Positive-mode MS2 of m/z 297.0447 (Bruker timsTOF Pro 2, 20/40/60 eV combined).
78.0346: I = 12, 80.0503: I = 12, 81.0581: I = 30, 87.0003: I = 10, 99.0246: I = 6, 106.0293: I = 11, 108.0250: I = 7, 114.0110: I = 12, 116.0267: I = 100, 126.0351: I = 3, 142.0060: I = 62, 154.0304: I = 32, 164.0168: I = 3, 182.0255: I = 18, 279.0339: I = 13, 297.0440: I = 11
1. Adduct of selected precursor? [M+H]+
2. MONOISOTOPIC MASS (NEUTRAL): 296.0364
3. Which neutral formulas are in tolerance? C13H10ClFN2O3 (+3.5 ppm), C10H14ClFN2O3S (-7.9 ppm), C10H11ClF6O (-9.6 ppm); 69 CHNOPSFCl formulas within 10 ppm
4. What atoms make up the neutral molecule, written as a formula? C13H10ClFN2O3
5. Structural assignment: C(=O)(O)c1ccc(F)c(NC(=O)c2cc(Cl)cn2C)c1
